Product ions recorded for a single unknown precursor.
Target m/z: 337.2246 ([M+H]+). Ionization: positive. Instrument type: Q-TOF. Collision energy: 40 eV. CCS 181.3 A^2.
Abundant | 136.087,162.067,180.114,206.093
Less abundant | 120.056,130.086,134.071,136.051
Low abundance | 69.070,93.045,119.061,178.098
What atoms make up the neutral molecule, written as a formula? C17H28N4O3. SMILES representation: CCOCC(NC(=O)Nc1cccnc1N1CCOCC1)C(C)C.
